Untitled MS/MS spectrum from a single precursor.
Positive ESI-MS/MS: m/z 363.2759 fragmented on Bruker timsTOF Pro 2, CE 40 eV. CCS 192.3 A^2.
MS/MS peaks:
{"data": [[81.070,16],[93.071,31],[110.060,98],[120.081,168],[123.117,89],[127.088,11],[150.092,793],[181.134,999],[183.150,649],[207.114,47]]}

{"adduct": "[M+H]+", "formula": "C20H34N4O2", "smiles": "COc1c(C)cnc(CN(C)C(=O)NC2CC(C)(C)NC(C)(C)C2)c1C", "name": "3-[(4-methoxy-3,5-dimethylpyridin-2-yl)methyl]-3-methyl-1-(2,2,6,6-tetramethylpiperidin-4-yl)urea"}
